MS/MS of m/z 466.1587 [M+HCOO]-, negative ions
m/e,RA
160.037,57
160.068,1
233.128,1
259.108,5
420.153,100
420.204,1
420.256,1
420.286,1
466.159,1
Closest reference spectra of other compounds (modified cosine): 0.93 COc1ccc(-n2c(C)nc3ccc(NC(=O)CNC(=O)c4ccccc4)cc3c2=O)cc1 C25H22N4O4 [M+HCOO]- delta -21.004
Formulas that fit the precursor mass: C18H27Cl2F2N5 (-1.6 ppm), C21H22F3N3O3 (-2.0 ppm), C14H28ClF3N5O2P (-3.9 ppm), C18H32Cl2F3NS (+4.8 ppm); 82 CHNOPSFCl formulas within 5 ppm
Which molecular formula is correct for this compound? C21H22F3N3O3
Which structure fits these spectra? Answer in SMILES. CCOc1ccc(N2CC(CNC(=O)Nc3ccc(C(F)(F)F)cc3)CC2=O)cc1
MS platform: Orbitrap ID-X
Which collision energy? 15% (normalized)
